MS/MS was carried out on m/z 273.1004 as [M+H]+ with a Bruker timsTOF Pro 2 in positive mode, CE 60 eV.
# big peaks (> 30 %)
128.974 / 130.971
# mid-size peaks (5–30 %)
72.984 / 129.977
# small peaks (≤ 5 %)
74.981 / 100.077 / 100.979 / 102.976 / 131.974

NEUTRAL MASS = 272.0928
FORMULA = C12H17ClN2O3
FRAGMENTS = 128.974 C5H2ClO2+, 100.979 C4H2ClO+, 72.984 C3H2Cl+
GROUPS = amide, tertiary amine, morpholine, furan, aryl chloride
SMILES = O=C(NCCCN1CCOCC1)c1ccc(Cl)o1
